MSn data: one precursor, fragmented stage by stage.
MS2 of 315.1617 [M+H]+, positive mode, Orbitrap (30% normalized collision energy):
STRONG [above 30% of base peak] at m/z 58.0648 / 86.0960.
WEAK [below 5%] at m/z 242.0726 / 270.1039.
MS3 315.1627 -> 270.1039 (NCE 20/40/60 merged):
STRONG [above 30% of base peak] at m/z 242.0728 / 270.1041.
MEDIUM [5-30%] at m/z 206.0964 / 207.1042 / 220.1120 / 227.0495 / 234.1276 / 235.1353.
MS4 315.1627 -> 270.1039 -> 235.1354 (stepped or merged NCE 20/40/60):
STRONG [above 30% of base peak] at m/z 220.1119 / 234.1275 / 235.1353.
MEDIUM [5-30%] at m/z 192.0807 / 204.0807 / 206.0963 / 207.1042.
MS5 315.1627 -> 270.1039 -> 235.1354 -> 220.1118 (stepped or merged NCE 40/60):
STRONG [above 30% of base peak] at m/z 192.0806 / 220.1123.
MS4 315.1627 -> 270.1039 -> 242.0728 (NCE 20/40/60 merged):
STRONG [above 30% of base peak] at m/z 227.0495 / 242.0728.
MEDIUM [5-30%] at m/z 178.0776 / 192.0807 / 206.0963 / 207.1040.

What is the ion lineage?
C19H24ClN2+ -(C2H7N)-> C17H17ClN+ -(Cl)-> C17H17N+ -(CH3)-> C16H14N+
C19H24ClN2+ -(C2H7N)-> C17H17ClN+ -(C2H4)-> C15H13ClN+
Question: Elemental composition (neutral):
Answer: C19H23ClN2
Question: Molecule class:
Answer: Benzazepines / Dibenzazepines
Question: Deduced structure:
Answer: CN(C)CCCN1c2ccccc2CCc2ccc(Cl)cc21
Question: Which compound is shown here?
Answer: clomipramine
